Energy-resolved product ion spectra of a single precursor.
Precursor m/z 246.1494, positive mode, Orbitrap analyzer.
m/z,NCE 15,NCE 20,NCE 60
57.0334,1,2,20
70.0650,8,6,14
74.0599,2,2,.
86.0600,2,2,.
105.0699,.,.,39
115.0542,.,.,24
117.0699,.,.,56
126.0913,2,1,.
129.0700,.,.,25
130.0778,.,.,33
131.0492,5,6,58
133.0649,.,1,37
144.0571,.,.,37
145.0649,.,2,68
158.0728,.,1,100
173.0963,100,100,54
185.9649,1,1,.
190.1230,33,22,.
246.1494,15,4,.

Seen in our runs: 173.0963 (C12H13O+) tops the low-energy scan, 158.0728 (C11H10O+) tops the high-energy scan.
adduct	[M+H]+
formula	C15H19NO2
smiles	CCC(=O)NCC1CC1c1cccc2c1CCO2
name	Tasimelteon
